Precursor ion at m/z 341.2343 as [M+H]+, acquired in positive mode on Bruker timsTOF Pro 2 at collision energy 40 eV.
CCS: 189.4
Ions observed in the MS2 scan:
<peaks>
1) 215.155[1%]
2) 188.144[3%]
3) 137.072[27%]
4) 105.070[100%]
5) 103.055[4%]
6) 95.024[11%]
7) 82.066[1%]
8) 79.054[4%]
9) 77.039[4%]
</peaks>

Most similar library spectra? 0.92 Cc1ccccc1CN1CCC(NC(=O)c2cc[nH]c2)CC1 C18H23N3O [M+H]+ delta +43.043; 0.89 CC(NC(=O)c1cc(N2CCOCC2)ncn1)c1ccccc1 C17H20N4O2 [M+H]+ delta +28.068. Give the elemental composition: C20H28N4O. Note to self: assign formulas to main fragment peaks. 137.072 C7H9N2O+, 105.070 C8H9+, 95.024 C4H3N2O+. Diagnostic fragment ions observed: 77.039 = phenyl. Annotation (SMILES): CCCn1cc(C(=O)NC2CCN(Cc3ccccc3C)CC2)cn1.
